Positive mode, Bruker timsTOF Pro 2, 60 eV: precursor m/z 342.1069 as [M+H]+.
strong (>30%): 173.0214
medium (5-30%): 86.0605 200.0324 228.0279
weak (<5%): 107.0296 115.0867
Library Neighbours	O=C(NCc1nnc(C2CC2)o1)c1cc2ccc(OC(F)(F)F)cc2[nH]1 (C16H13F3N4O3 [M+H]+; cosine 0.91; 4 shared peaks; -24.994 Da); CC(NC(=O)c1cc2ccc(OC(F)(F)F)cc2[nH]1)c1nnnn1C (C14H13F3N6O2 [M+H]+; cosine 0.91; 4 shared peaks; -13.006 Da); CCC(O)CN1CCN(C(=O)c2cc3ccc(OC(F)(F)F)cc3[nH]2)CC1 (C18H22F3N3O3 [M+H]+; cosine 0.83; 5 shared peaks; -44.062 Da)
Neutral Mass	341.0987
Candidate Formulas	C13H19F3NO4P (-2.2 ppm), C15H14F3N3O3 (+2.6 ppm), C17H15N3O5 (-4.5 ppm), C8H19F4N5OS2 (+8.5 ppm); 81 CHNOPSFCl formulas within 10 ppm
Formula	C15H14F3N3O3
Smiles	CNC(=O)C1CN(C(=O)c2cc3ccc(OC(F)(F)F)cc3[nH]2)C1
